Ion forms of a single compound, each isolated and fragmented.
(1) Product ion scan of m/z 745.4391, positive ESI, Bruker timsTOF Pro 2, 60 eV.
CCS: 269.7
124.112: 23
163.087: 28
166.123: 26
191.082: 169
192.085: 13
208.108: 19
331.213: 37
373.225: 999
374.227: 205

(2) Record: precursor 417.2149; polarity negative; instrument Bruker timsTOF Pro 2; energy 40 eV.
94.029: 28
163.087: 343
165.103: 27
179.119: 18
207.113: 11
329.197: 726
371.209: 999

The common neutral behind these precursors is 372.2159 from 745.4391 as [2M+H]+; 372.2167 from 417.2149 as [M+HCOO]-.
1. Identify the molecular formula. C20H28N4O3
2. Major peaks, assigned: from the [2M+H]+ precursor, 373.225 C20H29N4O3+; 331.213 C18H27N4O2+; 191.082 C10H11N2O2+
3. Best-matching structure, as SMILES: CC(=O)N1CC2CCCC(NC(=O)c3cncc(N4CCOCC4)c3)C2C1
